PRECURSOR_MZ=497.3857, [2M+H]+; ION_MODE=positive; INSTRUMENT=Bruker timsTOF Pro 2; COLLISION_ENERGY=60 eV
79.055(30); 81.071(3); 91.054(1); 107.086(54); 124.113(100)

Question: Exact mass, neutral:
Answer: 248.1889
Question: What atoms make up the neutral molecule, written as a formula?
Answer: C15H24N2O
Question: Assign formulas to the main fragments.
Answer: 124.113 C8H14N+, 107.086 C8H11+, 79.055 C6H7+
Question: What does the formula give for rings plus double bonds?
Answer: 5
Question: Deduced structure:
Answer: CCC1(NC(=O)NC2C3C4CCC(C4)C23)CCC1
